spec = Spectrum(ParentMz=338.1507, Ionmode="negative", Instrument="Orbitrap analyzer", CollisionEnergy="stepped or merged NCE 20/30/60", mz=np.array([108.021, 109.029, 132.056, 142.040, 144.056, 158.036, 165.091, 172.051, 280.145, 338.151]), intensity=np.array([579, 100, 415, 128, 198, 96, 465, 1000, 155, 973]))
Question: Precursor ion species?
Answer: [M-H]-
Question: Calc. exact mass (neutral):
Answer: 339.1583
Question: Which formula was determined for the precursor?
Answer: C19H20N3O3-
Question: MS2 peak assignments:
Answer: 280.145 C17H18N3O-; 158.036 C8H4N3O-; 144.056 C8H6N3-; 142.040 C8H4N3-; 132.056 C7H6N3-
Question: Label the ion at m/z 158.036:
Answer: C8H4N3O-
Question: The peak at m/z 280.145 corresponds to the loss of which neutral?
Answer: C2H2O2
Question: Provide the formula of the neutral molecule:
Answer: C19H21N3O3
Question: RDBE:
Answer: 11
Question: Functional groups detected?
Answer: carboxylic acid; benzene ring; pyrazole; pyrimidine
Question: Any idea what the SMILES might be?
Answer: Cc1cc(-c2ccc(OCCC(C)C)cc2)nc2cc(C(=O)O)nn12
